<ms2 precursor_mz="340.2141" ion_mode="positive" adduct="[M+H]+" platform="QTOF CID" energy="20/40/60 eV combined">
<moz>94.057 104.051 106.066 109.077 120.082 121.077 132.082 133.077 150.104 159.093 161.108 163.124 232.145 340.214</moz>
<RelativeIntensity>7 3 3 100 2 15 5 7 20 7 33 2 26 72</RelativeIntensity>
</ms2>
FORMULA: C19H25N5O
SMILES: Cn1cnc2c1CCN(CC(=O)N1CCN(c3ccccc3)CC1)C2
